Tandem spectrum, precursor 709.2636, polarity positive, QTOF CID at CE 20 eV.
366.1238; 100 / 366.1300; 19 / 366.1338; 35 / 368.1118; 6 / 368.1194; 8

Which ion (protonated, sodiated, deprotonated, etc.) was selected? [2M+Na]+. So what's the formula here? C15H22FN3O3S.
